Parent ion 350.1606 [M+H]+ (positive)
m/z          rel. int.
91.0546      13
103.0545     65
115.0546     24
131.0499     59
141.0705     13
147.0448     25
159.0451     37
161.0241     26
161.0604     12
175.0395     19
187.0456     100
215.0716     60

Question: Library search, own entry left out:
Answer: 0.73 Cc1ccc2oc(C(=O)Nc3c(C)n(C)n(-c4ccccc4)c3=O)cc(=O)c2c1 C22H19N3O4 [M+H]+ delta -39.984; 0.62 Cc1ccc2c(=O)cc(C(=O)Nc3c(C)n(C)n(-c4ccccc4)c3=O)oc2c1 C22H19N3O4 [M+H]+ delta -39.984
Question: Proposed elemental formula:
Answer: C18H23NO6
Question: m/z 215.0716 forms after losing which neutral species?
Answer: C5H13NO3
Question: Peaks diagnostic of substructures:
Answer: 91.0546 = benzyl/tropylium
Question: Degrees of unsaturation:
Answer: 8
Question: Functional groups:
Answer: carboxylic acid, lactam, methoxy, benzene ring
Question: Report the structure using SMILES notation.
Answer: COCCN1C(=O)CCC(C(=O)O)C1c1cccc2c1OCCCO2
Question: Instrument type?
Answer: Bruker timsTOF Pro 2
Question: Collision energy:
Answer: 60 eV
Question: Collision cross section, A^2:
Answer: 176.9
